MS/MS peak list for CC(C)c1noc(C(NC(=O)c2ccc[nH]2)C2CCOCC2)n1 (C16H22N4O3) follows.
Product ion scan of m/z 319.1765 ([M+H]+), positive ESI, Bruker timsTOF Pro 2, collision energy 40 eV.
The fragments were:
Product m/z  abundance  ion
94.0293  100  C5H4NO+
114.0916  13  C6H12NO+
97.0651  12  C6H9O+
66.0337  3  C4H4N+
CCS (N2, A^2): 176.1
